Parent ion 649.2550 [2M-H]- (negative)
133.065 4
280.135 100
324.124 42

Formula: C19H19NO4
Smiles: CC1Cc2cc(C(=O)Nc3cccc(C(C)C(=O)O)c3)ccc2O1
Instrument: Bruker timsTOF Pro 2
Collision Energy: 20/40/60 eV combined
Ccs: 266.5
